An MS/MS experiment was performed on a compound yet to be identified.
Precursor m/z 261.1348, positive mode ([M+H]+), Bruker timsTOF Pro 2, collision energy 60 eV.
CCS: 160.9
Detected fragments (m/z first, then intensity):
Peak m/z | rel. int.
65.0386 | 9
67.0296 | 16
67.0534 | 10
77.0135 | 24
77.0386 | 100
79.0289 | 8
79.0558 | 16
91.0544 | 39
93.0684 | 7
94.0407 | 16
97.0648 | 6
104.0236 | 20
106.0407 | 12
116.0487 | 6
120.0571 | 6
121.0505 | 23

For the [M+H]+ case the neutral comes to 261.1348 - 1.0073 = 260.1275 Da.
Within 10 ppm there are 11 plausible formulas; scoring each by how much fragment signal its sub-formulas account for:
C13H16N4O2 +0.8 ppm, 95%
C10H17FN4O3 -3.6 ppm, 85%
C11H21N2O3P -5.6 ppm, 79%
C13H16N4O2 explains the most fragment signal, so it is taken as the formula (+0.8 ppm, 8 rings plus double bonds).
How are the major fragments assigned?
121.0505 C5H5N4+, loss of C8H12O2
104.0236 C5H2N3+, loss of C8H15NO2
91.0544 C7H7+, loss of C6H10N4O2
77.0386 C6H5+, loss of C7H12N4O2
77.0135 C4HN2+, loss of C9H16N2O2
What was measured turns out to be N#Cc1cnc(NC2CC(O)C23CCOCC3)cn1, i.e. C13H16N4O2.
Record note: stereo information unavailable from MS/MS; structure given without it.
